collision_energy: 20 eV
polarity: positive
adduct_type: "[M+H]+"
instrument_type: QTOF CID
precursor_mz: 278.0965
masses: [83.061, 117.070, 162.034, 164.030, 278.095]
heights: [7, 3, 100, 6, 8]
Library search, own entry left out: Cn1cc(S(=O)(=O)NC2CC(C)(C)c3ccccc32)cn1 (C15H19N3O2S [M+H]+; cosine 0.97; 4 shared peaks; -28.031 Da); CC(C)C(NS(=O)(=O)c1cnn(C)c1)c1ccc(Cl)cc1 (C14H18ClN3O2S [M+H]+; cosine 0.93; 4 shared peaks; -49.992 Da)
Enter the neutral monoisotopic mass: 277.0885
Formula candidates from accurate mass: C8H18F2NO5P (+0.6 ppm), C10H16FN3O3S (-1.5 ppm), C13H15N3O2S (+2.6 ppm), C11H20NO3PS (-3.3 ppm), C18H12FNO (-3.9 ppm); 31 CHNOPSFCl formulas within 10 ppm
Assigned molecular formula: C13H15N3O2S
Neutral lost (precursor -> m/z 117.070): C4H7N3O2S
Elucidated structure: Cn1cc(S(=O)(=O)NC2CCc3ccccc32)cn1
